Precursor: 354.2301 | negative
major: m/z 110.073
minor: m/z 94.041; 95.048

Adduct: [M-H]-
What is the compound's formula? C20H29N5O
Composition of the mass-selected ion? C20H28N5O-
Assign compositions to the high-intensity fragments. 110.073 C5H8N3-; 95.048 C6H7O-
Please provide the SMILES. CC(C)c1nncn1CCNC(=O)C1CCCCN1Cc1ccccc1
Which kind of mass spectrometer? Bruker timsTOF Pro 2
CE: 40 eV
CCS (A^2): 194.9
